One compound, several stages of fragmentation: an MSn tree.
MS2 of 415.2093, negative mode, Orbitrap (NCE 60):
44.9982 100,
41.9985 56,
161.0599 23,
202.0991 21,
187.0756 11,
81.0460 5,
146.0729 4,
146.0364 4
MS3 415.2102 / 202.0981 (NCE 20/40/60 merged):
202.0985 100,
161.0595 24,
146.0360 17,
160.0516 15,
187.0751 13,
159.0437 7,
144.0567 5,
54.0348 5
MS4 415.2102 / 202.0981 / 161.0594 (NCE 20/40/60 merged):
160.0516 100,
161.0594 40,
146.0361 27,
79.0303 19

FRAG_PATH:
C20H27N6O4-, minus C9H15N3O3 gives C11H12N3O-, minus C3H5 gives C8H7N3O-
What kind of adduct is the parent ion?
[M+HCOO]-
State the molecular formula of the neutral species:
C19H26N6O2
Any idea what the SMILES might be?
Cc1nn(C)c(C)c1CC(=O)NC1CC(=O)N(C2CC2)C1c1ccnn1C
